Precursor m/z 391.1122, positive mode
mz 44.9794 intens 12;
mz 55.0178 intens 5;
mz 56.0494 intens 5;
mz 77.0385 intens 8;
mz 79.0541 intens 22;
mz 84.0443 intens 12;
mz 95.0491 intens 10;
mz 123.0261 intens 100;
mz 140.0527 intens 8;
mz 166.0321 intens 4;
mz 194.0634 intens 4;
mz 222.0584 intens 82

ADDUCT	[M+H]+
CANDIDATE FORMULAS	C19H19FN2O4S (-0.1 ppm), C22H16ClFN4 (+0.4 ppm), C13H22Cl2F2N4O3 (+3.1 ppm), C20H20FO5P (+4.3 ppm); 90 CHNOPSFCl formulas within 5 ppm
FORMULA	C19H19FN2O4S
GROUPS	carboxylic acid, amide, benzene ring, thiophene, aryl fluoride
SMILES	O=C(CCC(=O)N1CCc2sccc2C1)NC(C(=O)O)c1ccccc1F
INSTRUMENT	Orbitrap ID-X, MSn scans merged into one pseudo-MS2
COLLISION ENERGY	stepped or merged NCE 15/20/40/60
